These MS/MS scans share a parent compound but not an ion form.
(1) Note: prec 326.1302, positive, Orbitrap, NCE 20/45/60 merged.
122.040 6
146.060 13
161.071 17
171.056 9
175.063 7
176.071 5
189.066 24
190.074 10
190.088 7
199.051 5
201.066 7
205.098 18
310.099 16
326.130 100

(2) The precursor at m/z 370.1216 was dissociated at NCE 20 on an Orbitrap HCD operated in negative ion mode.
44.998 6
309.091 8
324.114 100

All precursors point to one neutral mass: 325.1229 from 326.1302 as [M+H]+, 325.1234 from 370.1216 as [M+HCOO]-.
1. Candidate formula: C18H16FN3O2
2. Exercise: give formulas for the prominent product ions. from the [M+H]+ precursor, 310.099 C17H13FN3O2+; 201.066 C11H9N2O2+; 199.051 C11H7N2O2+; 171.056 C10H7N2O+
3. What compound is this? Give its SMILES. COc1cc2c(cc1OC)-c1[nH]nc(Nc3cccc(F)c3)c1C2
